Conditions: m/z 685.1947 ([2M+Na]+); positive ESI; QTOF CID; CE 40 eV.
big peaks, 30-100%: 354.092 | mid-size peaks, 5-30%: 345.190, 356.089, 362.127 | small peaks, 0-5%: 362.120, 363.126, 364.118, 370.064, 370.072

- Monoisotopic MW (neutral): 331.1024
- Assigned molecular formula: C13H21N3O3S2
- Ring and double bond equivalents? 5
